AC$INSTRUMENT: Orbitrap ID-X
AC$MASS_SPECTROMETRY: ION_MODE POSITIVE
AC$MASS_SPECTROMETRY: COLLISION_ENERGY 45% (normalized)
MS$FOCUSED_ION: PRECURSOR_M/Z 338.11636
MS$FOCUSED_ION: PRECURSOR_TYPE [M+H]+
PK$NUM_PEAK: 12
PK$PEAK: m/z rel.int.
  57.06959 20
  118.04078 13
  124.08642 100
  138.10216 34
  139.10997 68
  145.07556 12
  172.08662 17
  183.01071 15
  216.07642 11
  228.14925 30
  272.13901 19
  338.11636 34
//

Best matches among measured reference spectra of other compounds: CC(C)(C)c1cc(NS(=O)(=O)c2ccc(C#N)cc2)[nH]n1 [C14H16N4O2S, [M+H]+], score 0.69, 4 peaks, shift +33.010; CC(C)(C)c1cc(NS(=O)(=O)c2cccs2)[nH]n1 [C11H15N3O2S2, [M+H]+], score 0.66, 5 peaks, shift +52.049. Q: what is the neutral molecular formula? C15H19N3O4S. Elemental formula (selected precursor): C15H20N3O4S+. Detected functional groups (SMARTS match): carboxylic acid; sulfonamide; benzene ring; pyrazole. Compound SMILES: Cc1ccc(S(=O)(=O)Nc2cc(C(C)(C)C)[nH]n2)cc1C(=O)O.
